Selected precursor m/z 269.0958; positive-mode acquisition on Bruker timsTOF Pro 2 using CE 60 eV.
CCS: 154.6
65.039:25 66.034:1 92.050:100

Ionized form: [M+H]+. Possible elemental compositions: C12H16N2O3S (+1.3 ppm), C10H21O4PS (-4.8 ppm), C8H15F2N4O2P (-5.8 ppm), C12H19ClF2S (+7.9 ppm), C11H19Cl2FN2 (-9.0 ppm); 29 CHNOPSFCl formulas within 10 ppm. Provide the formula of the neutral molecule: C12H16N2O3S. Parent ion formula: C12H17N2O3S+. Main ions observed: 92.050 C6H6N+, 65.039 C5H5+. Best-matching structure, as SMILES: Cc1cccc(C(=O)N(C)C2CCS(=O)(=O)C2)n1.
